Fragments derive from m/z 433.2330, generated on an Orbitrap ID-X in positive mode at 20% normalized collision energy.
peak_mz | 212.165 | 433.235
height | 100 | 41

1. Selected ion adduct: [M+H]+
2. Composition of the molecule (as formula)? C23H32N2O6
3. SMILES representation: c12cccc(OC3CCOC3)c1c(OCC1CCN(CC3(O)CCOCC3)CC1)no2
